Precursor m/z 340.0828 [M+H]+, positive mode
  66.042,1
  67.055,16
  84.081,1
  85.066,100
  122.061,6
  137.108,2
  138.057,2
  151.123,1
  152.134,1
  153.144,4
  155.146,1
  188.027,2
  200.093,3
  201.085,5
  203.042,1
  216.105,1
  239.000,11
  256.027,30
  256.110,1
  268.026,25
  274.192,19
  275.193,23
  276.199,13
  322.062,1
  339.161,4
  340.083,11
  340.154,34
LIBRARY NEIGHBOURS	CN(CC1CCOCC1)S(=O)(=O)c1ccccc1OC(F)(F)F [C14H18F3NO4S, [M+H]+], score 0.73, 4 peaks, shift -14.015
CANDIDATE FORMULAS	C13H16F3NO4S (+0.9 ppm), C12H22NO4PS2 (+8.1 ppm), C14H15FN3O4P (-8.5 ppm); 85 CHNOPSFCl formulas within 10 ppm
FORMULA	C13H16F3NO4S
FRAGMENTS	268.026 C9H9F3NO3S+; 256.027 C8H9F3NO3S+; 85.066 C5H9O+
GROUPS	methoxy; sulfonamide; benzene ring; trifluoromethyl
SMILES	COc1cc(C(F)(F)F)cc(S(=O)(=O)NC2CCCOC2)c1
INSTRUMENT	Bruker timsTOF Pro 2
COLLISION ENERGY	20 eV
CCS	171.8
